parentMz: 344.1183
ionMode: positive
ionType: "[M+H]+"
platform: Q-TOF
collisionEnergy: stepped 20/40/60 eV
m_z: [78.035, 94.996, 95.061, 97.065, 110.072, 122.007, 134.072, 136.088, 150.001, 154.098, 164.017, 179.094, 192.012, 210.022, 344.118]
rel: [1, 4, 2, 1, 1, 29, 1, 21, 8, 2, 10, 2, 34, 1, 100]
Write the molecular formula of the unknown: C16H17N5O2S
Structural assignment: Cc1oc(-c2cccs2)nc1C(=O)NC1CCc2nnc(C)n2C1
